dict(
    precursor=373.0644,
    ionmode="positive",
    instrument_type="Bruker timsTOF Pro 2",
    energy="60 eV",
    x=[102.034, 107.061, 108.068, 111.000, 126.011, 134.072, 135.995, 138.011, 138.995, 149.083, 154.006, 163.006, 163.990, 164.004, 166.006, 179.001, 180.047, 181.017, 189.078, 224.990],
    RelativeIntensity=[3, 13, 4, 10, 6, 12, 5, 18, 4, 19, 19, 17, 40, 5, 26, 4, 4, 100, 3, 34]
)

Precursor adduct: [M+H]+. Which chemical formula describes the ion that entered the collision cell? C16H14ClN6OS+. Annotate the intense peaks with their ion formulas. 224.990 C9H6ClN2OS+, 163.990 C8H3ClNO+, 149.083 C7H9N4+. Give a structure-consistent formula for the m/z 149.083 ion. C7H9N4+. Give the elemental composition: C16H13ClN6OS. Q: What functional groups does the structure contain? thioether; benzene ring; pyrimidine; aryl chloride. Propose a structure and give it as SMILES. Cc1cc(C)n2nc(SCc3nc4cc(Cl)ccc4c(=O)[nH]3)nc2n1.
